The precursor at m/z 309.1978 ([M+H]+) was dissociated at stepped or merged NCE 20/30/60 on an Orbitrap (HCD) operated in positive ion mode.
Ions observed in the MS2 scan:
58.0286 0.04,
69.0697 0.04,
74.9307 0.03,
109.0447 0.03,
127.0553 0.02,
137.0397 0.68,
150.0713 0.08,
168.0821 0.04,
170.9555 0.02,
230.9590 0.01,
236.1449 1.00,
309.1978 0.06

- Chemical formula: C17H25FN2O2
- Class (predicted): Benzenoids > Benzene and substituted derivatives > Toluenes
- functional_groups: amide; alcohol; tertiary amine; benzene ring; aryl fluoride
- Elucidated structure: Cc1cc(C(=O)N(C)C(CN2CC(O)C2)C(C)C)ccc1F
- What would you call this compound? CCR2 antagonist 3
